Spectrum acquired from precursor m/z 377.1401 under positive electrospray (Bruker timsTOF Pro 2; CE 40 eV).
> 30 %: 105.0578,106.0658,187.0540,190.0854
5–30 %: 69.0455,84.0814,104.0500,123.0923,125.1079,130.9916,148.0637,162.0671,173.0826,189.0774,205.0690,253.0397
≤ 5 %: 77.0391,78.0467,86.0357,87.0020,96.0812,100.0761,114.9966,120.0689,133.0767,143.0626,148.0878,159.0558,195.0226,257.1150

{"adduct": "[M+H]+", "formula": "C16H20N6O3S", "smiles": "Cc1c(NS(=O)(=O)c2cn(CC(C)C)cn2)cccc1-n1cn[nH]c1=O"}
